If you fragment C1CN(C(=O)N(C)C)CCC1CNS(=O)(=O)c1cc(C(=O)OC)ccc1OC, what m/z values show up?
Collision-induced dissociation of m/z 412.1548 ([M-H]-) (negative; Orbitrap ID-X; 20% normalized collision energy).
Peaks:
199.0060 25 | 225.0090 2 | 380.1271 11 | 412.1536 100
